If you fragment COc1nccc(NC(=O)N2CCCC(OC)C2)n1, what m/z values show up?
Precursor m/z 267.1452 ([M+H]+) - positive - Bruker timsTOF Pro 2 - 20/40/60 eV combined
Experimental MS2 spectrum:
large [>30%]: 152.046 [C6H6N3O2+], 267.146 [C12H19N4O3+], 116.108 [C6H14NO+]. medium [5-30%]: 142.087 [C7H12NO2+], 108.056 [C5H6N3+], 84.081 [C5H10N+], 127.051 [C5H7N2O2+], 109.040 [C5H5N2O+], 82.066 [C5H8N+]. small [<5%]: 110.061 [C6H8NO+], 70.066 [C4H8N+].
CCS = 159.5
